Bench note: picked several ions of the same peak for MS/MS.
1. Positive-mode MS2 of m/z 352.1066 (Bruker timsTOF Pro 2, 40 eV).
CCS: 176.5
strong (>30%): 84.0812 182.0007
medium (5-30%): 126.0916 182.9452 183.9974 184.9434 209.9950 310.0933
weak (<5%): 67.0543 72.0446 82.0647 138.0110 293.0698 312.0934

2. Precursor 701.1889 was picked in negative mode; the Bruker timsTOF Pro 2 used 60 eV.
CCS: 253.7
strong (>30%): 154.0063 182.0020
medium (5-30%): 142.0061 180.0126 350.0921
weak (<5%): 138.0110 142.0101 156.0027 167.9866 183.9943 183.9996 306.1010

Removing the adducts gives 351.0993 from 352.1066 as [M+H]+; 351.0981 from 701.1889 as [2M-H]-.
- Which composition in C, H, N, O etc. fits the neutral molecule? C16H18ClN3O4
- Product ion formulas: from the [M+H]+ precursor, 310.0933 C14H17ClN3O3+; 209.9950 C9H5ClNO3+; 182.0007 C8H5ClNO2+; 126.0916 C7H12NO+; 84.0812 C5H10N+
- 2D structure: CC(=O)N1CCC(NC(=O)Cn2c(=O)oc3cc(Cl)ccc32)CC1
